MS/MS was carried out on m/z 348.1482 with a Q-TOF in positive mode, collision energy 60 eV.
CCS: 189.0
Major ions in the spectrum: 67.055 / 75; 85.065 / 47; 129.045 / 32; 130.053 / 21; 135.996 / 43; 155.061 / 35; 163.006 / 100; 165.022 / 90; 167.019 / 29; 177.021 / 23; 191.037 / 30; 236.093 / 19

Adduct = [M+H]+
Formula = C18H22ClN3O2
Smiles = N#Cc1ccc(N2CCC(NC(=O)C3CCOCC3)CC2)cc1Cl
